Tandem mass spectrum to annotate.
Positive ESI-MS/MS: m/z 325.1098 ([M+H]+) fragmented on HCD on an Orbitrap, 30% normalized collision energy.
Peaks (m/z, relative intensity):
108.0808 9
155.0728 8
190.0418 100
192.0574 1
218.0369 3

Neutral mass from [M+H]+: 325.1098 - 1.0073 = 324.1025 Da.
Of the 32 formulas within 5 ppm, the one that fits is C19H17ClN2O (-1.3 ppm, RDBE 12).
Fragment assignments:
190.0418 C11H9ClN+, loss of C8H9NO
155.0728 C11H9N+, loss of C8H9ClNO
108.0808 C7H10N+, loss of C12H8ClNO
Give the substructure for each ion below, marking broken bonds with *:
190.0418 *Cc1cccn1-c1ccc(Cl)cc1
155.0728 *Cc1cccn1-c1ccc(*)cc1
108.0808 *Nc1ccccc1C
The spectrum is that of 2-[1-(4-chlorophenyl)-1H-pyrrol-2-yl]-N-(2-methylphenyl)acetamide, C19H17ClN2O, SMILES Cc1ccccc1NC(=O)Cc1cccn1-c1ccc(Cl)cc1.
